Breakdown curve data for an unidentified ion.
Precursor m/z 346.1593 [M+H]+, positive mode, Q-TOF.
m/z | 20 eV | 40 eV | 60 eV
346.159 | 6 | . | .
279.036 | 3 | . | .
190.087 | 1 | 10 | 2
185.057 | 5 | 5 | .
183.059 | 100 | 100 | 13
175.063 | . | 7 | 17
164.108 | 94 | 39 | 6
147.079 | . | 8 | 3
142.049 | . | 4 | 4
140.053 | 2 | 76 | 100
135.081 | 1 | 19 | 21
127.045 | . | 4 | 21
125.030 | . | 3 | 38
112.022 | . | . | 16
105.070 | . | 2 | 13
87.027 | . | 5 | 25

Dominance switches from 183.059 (C8H11N2OS+) to 140.053 (C7H10NS+) across the collision energy range.
Which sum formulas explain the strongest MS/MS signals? 183.059 C8H11N2OS+, 175.063 C10H9NO2+, 164.108 C10H14NO+, 140.053 C7H10NS+, 135.081 C9H11O+, 127.045 C6H9NS+, 125.030 C6H7NS+, 112.022 C5H6NS+. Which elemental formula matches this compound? C18H23N3O2S. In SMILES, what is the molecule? CCc1cnc(CCNC(=O)N2CCc3c(cccc3OC)C2)s1.
